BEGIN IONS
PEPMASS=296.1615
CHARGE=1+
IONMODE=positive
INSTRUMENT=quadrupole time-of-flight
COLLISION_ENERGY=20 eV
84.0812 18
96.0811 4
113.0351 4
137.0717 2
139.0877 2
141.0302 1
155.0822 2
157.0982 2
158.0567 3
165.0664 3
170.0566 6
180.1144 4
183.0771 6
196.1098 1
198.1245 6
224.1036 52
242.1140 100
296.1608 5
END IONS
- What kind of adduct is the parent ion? [M+H]+
- Looking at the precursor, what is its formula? C14H22N3O4+
- Base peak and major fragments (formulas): 242.1140 C10H16N3O4+; 224.1036 C10H14N3O3+; 84.0812 C5H10N+
- Are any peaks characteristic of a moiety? 84.0812 = tetrahydropyridinium (piperidine type)
- What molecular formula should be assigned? C14H21N3O4
- Can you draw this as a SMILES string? c1(=O)oc(C)nn1CC(=O)N1CCCC(OCC2CC2)C1
- What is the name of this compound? 3-{2-[3-(cyclopropylmethoxy)piperidin-1-yl]-2-oxoethyl}-5-methyl-2,3-dihydro-1,3,4-oxadiazol-2-one
